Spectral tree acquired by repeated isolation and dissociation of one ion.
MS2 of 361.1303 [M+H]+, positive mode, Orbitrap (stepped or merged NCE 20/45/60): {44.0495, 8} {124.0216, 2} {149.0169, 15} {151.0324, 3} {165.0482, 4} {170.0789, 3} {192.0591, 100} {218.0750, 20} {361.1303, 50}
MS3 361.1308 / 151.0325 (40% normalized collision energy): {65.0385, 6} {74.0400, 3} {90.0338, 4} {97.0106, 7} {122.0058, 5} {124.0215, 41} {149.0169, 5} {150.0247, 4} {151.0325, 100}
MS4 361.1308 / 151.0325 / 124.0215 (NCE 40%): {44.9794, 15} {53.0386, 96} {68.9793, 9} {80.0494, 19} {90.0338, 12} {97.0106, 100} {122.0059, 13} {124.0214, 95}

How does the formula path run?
C15H20F3N4OS+, minus C8H13F3N2O gives C7H7N2S+, minus CHN gives C6H6NS+
Chemical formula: C15H19F3N4OS. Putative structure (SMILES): Cc1cc2c(N3CCN(CC(C)(O)C(F)(F)F)CC3)ncnc2s1.
